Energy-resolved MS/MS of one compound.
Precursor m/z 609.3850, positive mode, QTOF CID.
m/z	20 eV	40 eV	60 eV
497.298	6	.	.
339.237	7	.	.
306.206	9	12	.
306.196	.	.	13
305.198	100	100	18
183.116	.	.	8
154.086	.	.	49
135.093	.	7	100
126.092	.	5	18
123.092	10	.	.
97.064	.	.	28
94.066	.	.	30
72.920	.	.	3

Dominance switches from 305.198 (C16H25N4O2+) to 135.093 (C8H11N2+) across the collision energy range.
1. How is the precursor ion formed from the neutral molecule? [2M+H]+
2. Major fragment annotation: 305.198 C16H25N4O2+; 154.086 C8H12NO2+; 135.093 C8H11N2+; 126.092 C7H12NO+; 123.092 C7H11N2+; 97.064 C6H9O+; 94.066 C6H8N+
3. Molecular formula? C16H24N4O2
4. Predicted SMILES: Cn1nc(C2CC2)cc1CNC(=O)C12CNCC1CCOC2
